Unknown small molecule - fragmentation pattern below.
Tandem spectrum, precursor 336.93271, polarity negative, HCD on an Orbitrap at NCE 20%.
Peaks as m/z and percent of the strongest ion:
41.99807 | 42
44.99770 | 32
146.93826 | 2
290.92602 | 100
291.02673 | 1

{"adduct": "[M+HCOO]-", "formula": "C7H5IN2O3", "smiles": "NC(=O)c1ccc(I)c([N+](=O)[O-])c1", "name": "4-Iodo-3-nitrobenzamide"}
